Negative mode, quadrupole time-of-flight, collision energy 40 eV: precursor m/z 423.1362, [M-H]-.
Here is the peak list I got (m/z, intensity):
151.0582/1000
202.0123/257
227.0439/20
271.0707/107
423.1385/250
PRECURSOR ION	C21H22F3N2O2S-
FORMULA	C21H23F3N2O2S
SMILES	O=C(Nc1ccc(N2CCOCC2)cc1C(F)(F)F)c1cc2c(s1)CCCCC2
